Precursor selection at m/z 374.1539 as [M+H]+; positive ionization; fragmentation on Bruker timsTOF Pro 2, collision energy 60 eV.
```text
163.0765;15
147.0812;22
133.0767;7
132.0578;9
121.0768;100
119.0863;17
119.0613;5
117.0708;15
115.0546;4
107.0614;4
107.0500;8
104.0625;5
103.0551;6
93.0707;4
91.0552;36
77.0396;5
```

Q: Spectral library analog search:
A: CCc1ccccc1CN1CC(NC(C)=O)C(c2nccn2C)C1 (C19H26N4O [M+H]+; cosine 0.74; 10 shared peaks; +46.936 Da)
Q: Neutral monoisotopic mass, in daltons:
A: 373.1460
Q: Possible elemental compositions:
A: C19H23N3O3S (+1.6 ppm), C15H23N3O8 (-5.1 ppm), C19H26ClF2NS (+6.3 ppm); 88 CHNOPSFCl formulas within 10 ppm
Q: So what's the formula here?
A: C19H23N3O3S
Q: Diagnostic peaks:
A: 91.0552 = benzyl/tropylium; 77.0396 = phenyl
Q: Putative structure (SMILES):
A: c1cncnc1C1CCN(S(=O)(=O)c2ccc3c(c2)CC(C)(C)O3)CC1
